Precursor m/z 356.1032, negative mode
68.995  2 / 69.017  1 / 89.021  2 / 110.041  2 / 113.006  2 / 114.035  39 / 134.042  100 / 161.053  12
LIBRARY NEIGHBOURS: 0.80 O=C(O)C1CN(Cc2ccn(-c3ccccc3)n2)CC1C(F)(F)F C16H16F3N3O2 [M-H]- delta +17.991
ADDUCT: [M-H]-
CANDIDATE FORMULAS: C15H16N7O2P (+0.5 ppm), C16H15F4N3O2 (+1.2 ppm), C13H19F4N3O2S (-8.2 ppm), C19H12FN7 (-9.4 ppm); 90 CHNOPSFCl formulas within 10 ppm
FORMULA: C16H15F4N3O2
SMILES: O=C(O)C1CN(Cc2ccn(-c3ccc(F)cc3)n2)CC1C(F)(F)F
NAME: (3S,4S)-1-{[1-(4-fluorophenyl)-1H-pyrazol-3-yl]methyl}-4-(trifluoromethyl)pyrrolidine-3-carboxylic acid
INSTRUMENT: Bruker timsTOF Pro 2
COLLISION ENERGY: 60 eV
CCS: 182.9
